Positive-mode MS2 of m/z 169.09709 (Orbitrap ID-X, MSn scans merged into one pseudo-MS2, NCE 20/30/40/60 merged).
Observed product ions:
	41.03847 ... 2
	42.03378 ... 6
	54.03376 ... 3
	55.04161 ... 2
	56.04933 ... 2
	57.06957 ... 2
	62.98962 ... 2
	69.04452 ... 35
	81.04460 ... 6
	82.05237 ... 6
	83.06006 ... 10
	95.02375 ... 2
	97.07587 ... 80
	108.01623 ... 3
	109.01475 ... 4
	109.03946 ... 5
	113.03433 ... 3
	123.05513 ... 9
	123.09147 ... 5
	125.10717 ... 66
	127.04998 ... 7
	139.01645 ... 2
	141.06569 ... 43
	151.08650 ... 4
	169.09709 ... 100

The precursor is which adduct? [M+H]+. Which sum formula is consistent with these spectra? C8H12N2O2. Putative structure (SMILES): CCc1c(C(=O)O)cnn1CC. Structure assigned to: 1,5-diethyl-1H-pyrazole-4-carboxylic acid.
